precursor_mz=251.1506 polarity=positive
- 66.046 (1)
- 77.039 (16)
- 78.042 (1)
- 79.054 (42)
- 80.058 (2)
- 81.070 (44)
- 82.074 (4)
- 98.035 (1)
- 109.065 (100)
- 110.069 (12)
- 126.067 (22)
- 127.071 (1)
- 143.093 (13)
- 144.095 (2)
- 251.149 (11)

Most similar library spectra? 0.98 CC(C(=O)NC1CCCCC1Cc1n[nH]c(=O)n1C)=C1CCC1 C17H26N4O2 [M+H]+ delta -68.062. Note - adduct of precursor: [M+H]+. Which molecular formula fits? C12H18N4O2. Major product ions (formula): 126.067 C5H8N3O+, 109.065 C7H9O+, 81.070 C6H9+, 79.054 C6H7+, 77.039 C6H5+. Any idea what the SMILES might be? CC1CC2(C(=O)NCCCc3nc(=O)[nH][nH]3)CC12. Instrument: Bruker timsTOF Pro 2. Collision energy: 20/40/60 eV combined. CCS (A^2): 162.8.
